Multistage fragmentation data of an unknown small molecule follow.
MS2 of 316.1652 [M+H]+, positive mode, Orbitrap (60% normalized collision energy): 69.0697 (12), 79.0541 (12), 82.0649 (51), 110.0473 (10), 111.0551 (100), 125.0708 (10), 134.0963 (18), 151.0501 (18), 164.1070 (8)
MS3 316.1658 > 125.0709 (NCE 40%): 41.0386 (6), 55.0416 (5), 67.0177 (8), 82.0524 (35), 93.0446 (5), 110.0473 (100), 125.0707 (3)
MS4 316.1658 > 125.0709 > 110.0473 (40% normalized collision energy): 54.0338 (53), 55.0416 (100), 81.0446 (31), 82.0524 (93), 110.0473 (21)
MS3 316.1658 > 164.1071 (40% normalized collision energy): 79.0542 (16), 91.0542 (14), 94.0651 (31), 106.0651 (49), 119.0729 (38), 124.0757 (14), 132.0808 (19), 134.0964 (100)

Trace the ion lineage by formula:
C17H22N3O3+ -(C11H13NO2)-> C6H9N2O+ -(CH3)-> C5H6N2O+
C17H22N3O3+ -(C7H8N2O2)-> C10H14NO+
- Molecular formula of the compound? C17H21N3O3
- Compound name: EiM08-38832
- Enter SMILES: COc1ncccc1NC(=O)CC1(n2cccc2)CCOCC1
